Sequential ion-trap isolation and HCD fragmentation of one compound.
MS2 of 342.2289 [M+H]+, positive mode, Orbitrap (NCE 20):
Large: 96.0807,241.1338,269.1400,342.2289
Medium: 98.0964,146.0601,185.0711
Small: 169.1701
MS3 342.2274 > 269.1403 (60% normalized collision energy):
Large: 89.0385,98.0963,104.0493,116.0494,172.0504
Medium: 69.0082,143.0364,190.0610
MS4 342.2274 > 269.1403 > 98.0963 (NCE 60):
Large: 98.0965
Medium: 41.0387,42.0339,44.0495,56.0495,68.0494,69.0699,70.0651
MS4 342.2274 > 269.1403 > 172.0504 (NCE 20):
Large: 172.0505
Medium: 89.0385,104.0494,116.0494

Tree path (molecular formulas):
C19H28N5O+ -(C4H11N)-> C15H17N4O+ -(C9H5N3O)-> C6H12N+
C19H28N5O+ -(C4H11N)-> C15H17N4O+ -(C6H11N)-> C9H6N3O+
FORMULA	C19H27N5O
SMILES	CC(C)N(C)CC1CCN(C(=O)c2n[nH]nc2-c2ccccc2)CC1
